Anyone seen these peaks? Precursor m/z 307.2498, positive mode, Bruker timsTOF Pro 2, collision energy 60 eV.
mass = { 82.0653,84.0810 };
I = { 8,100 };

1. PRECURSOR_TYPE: [M+H]+
2. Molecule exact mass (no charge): 306.2420
3. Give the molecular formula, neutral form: C17H30N4O
4. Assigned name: 2-{1-[(5-methyl-4-propyl-4H-1,2,4-triazol-3-yl)methyl]pyrrolidin-2-yl}cyclohexan-1-ol
5. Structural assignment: CCCn1c(C)nnc1CN1CCCC1C1CCCCC1O
